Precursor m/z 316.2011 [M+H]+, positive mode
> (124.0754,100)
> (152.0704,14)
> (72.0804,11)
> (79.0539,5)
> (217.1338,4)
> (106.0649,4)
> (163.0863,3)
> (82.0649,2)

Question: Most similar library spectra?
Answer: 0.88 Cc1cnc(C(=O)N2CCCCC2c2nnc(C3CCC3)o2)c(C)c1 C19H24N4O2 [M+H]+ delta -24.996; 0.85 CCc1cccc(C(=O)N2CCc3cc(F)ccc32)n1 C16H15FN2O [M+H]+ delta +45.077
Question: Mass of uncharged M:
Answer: 315.1947
Question: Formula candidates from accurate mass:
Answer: C13H26ClN7 (0.0 ppm), C15H29ClF3N (-0.8 ppm), C18H25N3O2 (-2.7 ppm), C11H25N9S (-4.9 ppm); 9 CHNOPSFCl formulas within 5 ppm
Question: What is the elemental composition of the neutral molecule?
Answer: C18H25N3O2
Question: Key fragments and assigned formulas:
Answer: 152.0704 C8H10NO2+; 124.0754 C7H10NO+; 72.0804 C4H10N+
Question: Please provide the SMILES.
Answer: CCc1ccnc(C(=O)N2CCC(C(=O)N3CCCC3)CC2)c1
Question: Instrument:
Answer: Orbitrap ID-X
Question: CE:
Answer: NCE 60%
